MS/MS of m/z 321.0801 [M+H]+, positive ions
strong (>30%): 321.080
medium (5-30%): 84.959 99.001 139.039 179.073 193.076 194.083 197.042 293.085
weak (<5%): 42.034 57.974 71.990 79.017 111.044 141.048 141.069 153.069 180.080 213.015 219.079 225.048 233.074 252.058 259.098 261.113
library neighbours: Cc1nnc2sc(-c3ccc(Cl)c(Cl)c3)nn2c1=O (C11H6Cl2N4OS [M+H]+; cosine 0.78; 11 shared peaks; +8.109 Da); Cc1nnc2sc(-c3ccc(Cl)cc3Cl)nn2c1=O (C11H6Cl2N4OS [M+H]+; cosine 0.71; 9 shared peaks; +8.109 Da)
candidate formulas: C17H12N4OS (-1.1 ppm), C14H10F2N4O3 (+2.3 ppm), C13H15ClF2N2O3 (-3.4 ppm); 37 CHNOPSFCl formulas within 5 ppm
formula: C17H12N4OS
fragments: 293.085 C16H13N4S+
neutral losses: CO (carbon monoxide) to 293.085
rdbe: 14
groups: benzene ring
smiles: Cc1nnc2sc(-c3ccc(-c4ccccc4)cc3)nn2c1=O
instrument: Orbitrap ID-X
collision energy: stepped or merged NCE 20/45/60
